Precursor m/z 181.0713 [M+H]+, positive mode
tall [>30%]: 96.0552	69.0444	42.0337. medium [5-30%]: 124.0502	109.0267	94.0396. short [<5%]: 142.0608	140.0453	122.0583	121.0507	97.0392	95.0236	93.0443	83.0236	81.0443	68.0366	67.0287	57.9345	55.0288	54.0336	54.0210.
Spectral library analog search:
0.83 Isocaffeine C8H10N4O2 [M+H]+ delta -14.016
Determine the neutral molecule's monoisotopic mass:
180.0647
Molecular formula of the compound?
C7H8N4O2
Calculate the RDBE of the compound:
6
Class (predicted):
Purines and purine derivatives
Structure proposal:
Cn1c(=O)c2[nH]cnc2n(C)c1=O
Library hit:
theophylline
Natural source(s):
Paullinia cupana, Ilex paraguariensis, Theobroma cacao and others
MS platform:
Orbitrap ID-X
Energy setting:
NCE 60
